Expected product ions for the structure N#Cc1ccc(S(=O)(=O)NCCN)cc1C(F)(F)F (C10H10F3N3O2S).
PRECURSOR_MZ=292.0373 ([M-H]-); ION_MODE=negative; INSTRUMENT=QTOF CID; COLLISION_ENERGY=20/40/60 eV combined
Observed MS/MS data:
strong (>30%): 228.0755 292.0375 [C10H9F3N3O2S-]
medium (5-30%): 150.0158 [C8H2F2N-] 170.0225 [C8H3F3N-] 185.0335 186.0171 198.0413
weak (<5%): 130.0097 [C8HFN-] 199.0481
Ion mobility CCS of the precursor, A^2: 156.2
